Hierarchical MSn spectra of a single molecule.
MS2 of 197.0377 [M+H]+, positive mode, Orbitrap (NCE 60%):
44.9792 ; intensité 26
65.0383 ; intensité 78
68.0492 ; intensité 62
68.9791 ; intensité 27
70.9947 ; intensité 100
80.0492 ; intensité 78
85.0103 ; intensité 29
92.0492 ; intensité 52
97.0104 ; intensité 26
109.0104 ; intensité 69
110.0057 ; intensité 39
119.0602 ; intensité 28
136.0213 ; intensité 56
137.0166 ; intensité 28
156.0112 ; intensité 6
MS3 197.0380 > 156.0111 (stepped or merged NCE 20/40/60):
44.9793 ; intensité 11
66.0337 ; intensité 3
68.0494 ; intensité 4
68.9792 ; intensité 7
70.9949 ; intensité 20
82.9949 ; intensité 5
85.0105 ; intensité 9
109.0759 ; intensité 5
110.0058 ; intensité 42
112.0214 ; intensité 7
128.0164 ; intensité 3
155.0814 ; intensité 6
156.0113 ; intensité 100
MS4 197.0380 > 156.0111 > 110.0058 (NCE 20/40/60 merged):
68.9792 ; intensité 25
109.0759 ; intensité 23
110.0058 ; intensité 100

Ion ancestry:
C8H9N2O2S+ -(C2H3N)-> C6H6NO2S+ -(CH2O2)-> C5H4NS+
Deduce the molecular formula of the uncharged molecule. C8H8N2O2S
Top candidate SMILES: Cc1nn(C)c2sc(C(=O)O)cc12
